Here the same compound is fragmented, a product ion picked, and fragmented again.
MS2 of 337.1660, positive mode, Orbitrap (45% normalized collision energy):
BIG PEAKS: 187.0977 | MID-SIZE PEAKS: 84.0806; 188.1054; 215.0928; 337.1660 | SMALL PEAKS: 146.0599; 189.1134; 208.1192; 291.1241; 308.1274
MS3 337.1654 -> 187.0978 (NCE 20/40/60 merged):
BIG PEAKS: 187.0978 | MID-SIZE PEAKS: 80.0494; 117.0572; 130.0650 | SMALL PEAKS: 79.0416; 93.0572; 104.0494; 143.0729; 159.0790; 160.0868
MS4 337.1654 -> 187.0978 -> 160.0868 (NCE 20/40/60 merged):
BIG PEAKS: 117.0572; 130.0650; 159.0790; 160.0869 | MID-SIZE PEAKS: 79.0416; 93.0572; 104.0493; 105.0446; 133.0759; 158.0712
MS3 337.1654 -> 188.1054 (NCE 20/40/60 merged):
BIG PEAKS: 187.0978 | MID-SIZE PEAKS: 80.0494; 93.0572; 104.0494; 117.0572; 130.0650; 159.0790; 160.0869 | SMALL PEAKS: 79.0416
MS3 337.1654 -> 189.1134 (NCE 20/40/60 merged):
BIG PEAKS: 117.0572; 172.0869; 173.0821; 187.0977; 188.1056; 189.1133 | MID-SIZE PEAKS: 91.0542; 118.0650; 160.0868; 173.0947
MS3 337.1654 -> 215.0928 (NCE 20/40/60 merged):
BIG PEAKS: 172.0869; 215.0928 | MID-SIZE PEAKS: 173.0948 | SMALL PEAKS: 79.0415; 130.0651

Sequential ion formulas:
C19H21N4O2+ -(C9H10O2)-> C10H11N4+ -(CHN)-> C9H10N3+
C19H21N4O2+ -(C9H9O2)-> C10H12N4+
C19H21N4O2+ -(C9H8O2)-> C10H13N4+
C19H21N4O2+ -(C8H10O)-> C11H11N4O+
{"adduct": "[M+H]+", "formula": "C19H20N4O2", "smiles": "CCOc1ccccc1C(=O)NCc1cc(-c2ccncc2)nn1C"}
